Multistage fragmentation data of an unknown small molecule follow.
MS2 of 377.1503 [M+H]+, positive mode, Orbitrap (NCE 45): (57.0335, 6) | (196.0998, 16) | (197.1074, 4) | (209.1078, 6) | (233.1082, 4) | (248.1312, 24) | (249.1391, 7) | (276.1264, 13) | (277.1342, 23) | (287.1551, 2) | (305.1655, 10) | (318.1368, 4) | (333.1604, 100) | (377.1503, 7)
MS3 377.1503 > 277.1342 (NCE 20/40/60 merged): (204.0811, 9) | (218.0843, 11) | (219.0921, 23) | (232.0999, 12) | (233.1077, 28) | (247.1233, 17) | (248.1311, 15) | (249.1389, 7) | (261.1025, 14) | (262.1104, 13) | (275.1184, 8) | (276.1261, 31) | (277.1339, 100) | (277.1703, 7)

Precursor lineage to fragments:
C22H21N2O4+ -(C4H4O3)-> C18H17N2O+
{"formula": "C22H20N2O4", "class": "Alkaloids and derivatives / Camptothecins", "smiles": "CCc1c2c(nc3ccccc13)-c1cc3c(c(=O)n1C2)COC(=O)C3(O)CC", "name": "7-Ethylcamptothecin"}
